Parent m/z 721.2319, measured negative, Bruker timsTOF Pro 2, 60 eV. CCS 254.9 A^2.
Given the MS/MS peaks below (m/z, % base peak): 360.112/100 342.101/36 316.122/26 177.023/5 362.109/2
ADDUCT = [2M-H]-
NEUTRAL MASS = 361.1193
PRECURSOR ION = C36H39Cl2N6O6-
FRAGMENTS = 360.112 C18H19ClN3O3-; 342.101 C18H17ClN3O2-; 316.122 C17H19ClN3O-; 177.023 C9H6ClN2-
FORMULA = C18H20ClN3O3
RDBE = 10
GROUPS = carboxylic acid, amide, benzene ring, piperidine, pyrazole, aryl chloride
SMILES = O=C(O)CCC1CCCN(C(=O)c2cc(-c3ccc(Cl)cc3)[nH]n2)C1
